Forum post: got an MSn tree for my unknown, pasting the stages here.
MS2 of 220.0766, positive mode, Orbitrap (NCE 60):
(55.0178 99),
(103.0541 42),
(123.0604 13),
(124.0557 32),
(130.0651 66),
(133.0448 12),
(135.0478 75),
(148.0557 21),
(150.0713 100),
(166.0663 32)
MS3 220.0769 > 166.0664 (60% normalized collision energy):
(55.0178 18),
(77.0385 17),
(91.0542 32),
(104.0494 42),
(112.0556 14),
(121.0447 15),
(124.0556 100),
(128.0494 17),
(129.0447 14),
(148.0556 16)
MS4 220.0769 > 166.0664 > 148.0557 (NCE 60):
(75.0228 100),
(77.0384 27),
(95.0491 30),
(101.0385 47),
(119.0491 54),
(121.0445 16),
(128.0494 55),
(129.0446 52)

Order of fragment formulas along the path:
C12H11FNO2+ -(C3H2O)-> C9H9FNO+ -(H2O)-> C9H7FN+
ADDUCT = [M+H-H2O]+
FORMULA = C12H12FNO3
SMILES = O=C(O)CCN1C(=O)CCc2cc(F)ccc21
NAME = 3-(6-fluoro-2-oxo-1,2,3,4-tetrahydroquinolin-1-yl)propanoic acid
